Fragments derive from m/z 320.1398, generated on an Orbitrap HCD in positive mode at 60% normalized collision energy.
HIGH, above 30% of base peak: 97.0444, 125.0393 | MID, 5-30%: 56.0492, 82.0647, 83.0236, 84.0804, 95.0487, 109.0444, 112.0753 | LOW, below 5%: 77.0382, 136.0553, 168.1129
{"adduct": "[M+H]+", "formula": "C16H18FN3O3", "groups": "carboxylic acid, tertiary amine, benzene ring, piperidine, aryl fluoride", "smiles": "Cc1noc(C2CCN(C(C(=O)O)c3ccccc3F)CC2)n1"}
